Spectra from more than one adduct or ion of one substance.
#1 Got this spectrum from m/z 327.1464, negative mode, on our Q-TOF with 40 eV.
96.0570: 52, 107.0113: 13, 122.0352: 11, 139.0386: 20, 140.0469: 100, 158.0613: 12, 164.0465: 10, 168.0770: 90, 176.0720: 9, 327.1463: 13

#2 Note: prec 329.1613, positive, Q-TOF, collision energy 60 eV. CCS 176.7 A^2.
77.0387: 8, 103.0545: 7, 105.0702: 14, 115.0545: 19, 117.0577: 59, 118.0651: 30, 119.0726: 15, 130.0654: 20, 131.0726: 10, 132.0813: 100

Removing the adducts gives 328.1537 from 327.1464 as [M-H]-, 328.1540 from 329.1613 as [M+H]+.
Question: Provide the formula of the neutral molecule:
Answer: C17H20N4O3
Question: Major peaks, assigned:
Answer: from the [M-H]- precursor, 168.0770 C7H10N3O2-; 158.0613 C10H8NO-; 140.0469 C5H6N3O2-; 122.0352 C5H4N3O-; 96.0570 C4H6N3-
Question: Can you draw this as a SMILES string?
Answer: CCOC(=O)c1cnn(C)c1NC(=O)CN1CCc2ccccc21
